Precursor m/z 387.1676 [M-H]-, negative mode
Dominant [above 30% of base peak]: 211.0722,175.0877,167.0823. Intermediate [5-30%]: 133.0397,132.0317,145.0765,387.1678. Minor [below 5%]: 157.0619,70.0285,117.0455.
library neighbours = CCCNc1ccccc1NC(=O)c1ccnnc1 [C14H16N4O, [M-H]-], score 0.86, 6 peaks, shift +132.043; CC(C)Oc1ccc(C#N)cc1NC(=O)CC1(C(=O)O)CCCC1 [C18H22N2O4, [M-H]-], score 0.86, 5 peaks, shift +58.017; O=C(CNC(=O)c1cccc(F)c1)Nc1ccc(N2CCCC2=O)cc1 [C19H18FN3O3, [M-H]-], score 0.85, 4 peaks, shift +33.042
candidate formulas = C19H24N4O5 (+0.5 ppm), C20H31ClFO2P (+3.7 ppm), C16H34ClO6P (-8.4 ppm); 100 CHNOPSFCl formulas within 10 ppm
formula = C19H24N4O5
rdbe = 10
smiles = CCCn1c(=O)n(CCC(=O)N2CCNC(=O)C2CC(=O)O)c2ccccc21
name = 2-{3-oxo-1-[3-(2-oxo-3-propyl-2,3-dihydro-1H-1,3-benzodiazol-1-yl)propanoyl]piperazin-2-yl}acetic acid
instrument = Bruker timsTOF Pro 2
collision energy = 20/40/60 eV combined
ccs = 203.1
